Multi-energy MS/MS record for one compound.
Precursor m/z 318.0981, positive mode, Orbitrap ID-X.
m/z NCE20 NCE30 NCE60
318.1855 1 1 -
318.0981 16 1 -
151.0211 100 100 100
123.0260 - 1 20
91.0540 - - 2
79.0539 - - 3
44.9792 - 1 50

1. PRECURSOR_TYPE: [M+H]+
2. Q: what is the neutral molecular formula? C17H19NOS2
3. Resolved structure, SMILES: CSc1ccccc1C(=O)N1CCC(c2cccs2)CC1
